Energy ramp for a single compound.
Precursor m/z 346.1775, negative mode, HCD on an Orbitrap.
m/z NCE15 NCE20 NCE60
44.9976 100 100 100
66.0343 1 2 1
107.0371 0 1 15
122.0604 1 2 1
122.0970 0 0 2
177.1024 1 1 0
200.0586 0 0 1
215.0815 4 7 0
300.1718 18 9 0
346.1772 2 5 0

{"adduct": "[M+HCOO]-", "formula": "C17H23N3O2", "smiles": "COc1ccc(NC(=O)NCC#CCN2CCCCC2)cc1"}
